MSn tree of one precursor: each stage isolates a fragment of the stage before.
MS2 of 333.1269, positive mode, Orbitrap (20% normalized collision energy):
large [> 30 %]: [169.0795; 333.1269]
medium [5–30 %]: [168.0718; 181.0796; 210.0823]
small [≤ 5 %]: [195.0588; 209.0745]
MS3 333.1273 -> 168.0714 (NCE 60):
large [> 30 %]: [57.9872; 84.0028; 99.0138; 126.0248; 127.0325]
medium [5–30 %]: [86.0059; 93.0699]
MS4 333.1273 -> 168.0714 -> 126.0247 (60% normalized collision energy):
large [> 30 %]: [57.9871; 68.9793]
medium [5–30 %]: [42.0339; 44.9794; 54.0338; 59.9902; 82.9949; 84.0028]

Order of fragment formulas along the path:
C17H21N2O3S+ -(C9H9O3)-> C8H12N2S+ -(C3H6)-> C5H6N2S+
Adduct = [M+H]+
Formula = C17H20N2O3S
Smiles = c12sc(NC(=O)COc3ccc(OC)cc3)nc1CCC(C)C2
Name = 2-(4-methoxyphenoxy)-N-(6-methyl-4,5,6,7-tetrahydro-1,3-benzothiazol-2-yl)acetamide
